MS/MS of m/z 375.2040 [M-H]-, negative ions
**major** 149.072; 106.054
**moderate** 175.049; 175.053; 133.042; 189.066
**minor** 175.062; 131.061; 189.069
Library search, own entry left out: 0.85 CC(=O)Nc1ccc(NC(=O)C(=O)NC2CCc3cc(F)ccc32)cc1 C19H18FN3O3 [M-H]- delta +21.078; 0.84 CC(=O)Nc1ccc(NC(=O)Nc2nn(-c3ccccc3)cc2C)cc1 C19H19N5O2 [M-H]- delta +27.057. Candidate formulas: C11H30ClFN8O3 (-0.2 ppm), C19H28N4O4 (+0.6 ppm), C16H32ClF3N2O2 (+2.2 ppm), C17H33N2O5P (-3.8 ppm), C17H25FN8O (-6.0 ppm); 42 CHNOPSFCl formulas within 10 ppm. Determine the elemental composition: C19H28N4O4. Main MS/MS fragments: 189.066 C10H9N2O2-; 149.072 C8H9N2O-; 133.042 C7H5N2O-; 106.054 C6H6N2-. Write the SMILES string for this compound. C1C(C)OCCN1C(=O)CN(CC)CC(=O)Nc1ccc(NC(C)=O)cc1. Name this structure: N-(4-acetamidophenyl)-2-{ethyl[2-(2-methylmorpholin-4-yl)-2-oxoethyl]amino}acetamide. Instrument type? Bruker timsTOF Pro 2. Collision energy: 60 eV. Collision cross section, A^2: 196.6.
